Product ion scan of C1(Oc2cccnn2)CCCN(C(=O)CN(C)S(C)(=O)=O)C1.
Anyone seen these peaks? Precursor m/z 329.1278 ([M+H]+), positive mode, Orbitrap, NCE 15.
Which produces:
strong	233.0953
medium	84.0806 122.0269
weak	154.1098 162.0581 179.0483 190.0529 329.1274
